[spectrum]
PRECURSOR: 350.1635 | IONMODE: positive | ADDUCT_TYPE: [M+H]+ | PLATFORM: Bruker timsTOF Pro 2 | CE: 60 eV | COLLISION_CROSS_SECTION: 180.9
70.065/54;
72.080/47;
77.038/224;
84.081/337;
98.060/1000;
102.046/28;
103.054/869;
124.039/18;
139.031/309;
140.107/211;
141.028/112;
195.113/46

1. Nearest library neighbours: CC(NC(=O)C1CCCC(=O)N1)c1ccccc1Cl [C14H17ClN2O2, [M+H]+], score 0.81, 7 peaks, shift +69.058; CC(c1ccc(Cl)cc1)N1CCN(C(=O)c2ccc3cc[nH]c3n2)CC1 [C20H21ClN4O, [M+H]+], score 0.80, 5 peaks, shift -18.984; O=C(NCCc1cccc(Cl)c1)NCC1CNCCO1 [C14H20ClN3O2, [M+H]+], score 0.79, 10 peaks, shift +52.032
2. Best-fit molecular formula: C18H24ClN3O2
3. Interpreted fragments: 139.031 C8H8Cl+; 103.054 C8H7+; 98.060 C5H8NO+; 84.081 C5H10N+; 77.038 C6H5+
4. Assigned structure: CC(NC(=O)N1CCC(C(=O)N2CCCC2)C1)c1ccc(Cl)cc1
